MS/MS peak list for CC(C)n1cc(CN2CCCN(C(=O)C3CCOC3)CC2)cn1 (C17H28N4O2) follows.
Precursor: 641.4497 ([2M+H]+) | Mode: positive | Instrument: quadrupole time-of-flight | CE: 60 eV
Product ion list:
strong (>30%): 123.092 [C7H11N2+]
medium (5-30%): 81.045 [C4H5N2+]
weak (<5%): 202.061 245.157
Collision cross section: 251.5
